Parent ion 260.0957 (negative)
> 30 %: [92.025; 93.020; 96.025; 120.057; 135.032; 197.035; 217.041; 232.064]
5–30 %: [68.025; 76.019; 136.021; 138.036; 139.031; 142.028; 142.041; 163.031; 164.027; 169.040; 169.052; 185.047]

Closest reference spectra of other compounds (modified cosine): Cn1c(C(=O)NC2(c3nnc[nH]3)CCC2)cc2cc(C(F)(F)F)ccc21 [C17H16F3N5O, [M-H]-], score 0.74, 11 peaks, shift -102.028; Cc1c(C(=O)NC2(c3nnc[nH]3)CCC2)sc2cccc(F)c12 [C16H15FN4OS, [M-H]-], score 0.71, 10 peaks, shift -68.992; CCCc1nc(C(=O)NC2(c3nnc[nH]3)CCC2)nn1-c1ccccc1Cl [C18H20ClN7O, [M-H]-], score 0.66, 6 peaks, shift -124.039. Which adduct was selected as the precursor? [M-H]-. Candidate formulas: C12H12FN5O (+1.5 ppm), C12H20FNS2 (+3.3 ppm), C7H12F5N5 (+6.5 ppm), C12H15N5S (-7.0 ppm); 19 CHNOPSFCl formulas within 10 ppm. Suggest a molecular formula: C12H12FN5O. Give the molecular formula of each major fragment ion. 217.041 C9H4FN5O-, 197.035 C9H3N5O-, 135.032 C5H3N4O-, 120.057 C6H6N3-, 96.025 C5H3FN-. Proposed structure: O=C(NC1(c2nnc[nH]2)CCC1)c1cncc(F)c1. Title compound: 5-fluoro-N-[1-(4H-1,2,4-triazol-3-yl)cyclobutyl]pyridine-3-carboxamide. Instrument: Bruker timsTOF Pro 2. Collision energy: 40 eV. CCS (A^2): 156.1.
